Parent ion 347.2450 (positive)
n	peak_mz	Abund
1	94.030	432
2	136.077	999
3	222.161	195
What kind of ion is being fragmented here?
[M+H]+
Possible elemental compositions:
C19H30N4O2 (+2.4 ppm), C14H30F4N4O (+6.2 ppm), C18H34O6 (+6.3 ppm), C12H27FN10O (+6.9 ppm), C16H31F5N2 (-8.7 ppm); 16 CHNOPSFCl formulas within 10 ppm
Which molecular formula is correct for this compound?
C19H30N4O2
In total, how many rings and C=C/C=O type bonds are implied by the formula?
7
Putative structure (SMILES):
CC(C)n1cccc1C(=O)N1CCN(C(=O)NC2CCCCC2)CC1
Instrument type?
Bruker timsTOF Pro 2
CE:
20/40/60 eV combined
CCS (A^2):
182.4
